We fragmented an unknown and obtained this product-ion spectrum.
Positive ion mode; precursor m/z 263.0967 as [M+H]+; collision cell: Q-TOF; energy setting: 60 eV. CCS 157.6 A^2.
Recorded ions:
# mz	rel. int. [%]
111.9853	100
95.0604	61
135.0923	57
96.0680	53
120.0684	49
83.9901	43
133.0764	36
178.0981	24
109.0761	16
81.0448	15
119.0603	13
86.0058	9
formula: C12H14N4OS
smiles: Cc1cn2c(n1)CCC(NC(=O)c1cscn1)C2
name: N-{2-methyl-5H,6H,7H,8H-imidazo[1,2-a]pyridin-6-yl}-1,3-thiazole-4-carboxamide
